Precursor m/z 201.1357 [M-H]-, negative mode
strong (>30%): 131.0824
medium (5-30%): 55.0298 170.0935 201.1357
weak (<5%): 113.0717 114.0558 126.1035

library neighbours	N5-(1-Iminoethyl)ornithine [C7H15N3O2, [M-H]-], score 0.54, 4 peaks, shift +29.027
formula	C8H18N4O2
fragments	170.0935 C7H12N3O2-; 131.0824 C5H11N2O2-; 114.0558 C5H8NO2-; 55.0298 C2H3N2-
neutral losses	CH5N (methylamine) to 170.0935
class	Carboxylic acids and derivatives / Amino acids, peptides, and analogues
name	Symmetric dimethylarginine
smiles	C(=O)(O)C(N)CCCNC(=NC)NC
instrument	Orbitrap ID-X
collision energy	20% (normalized)
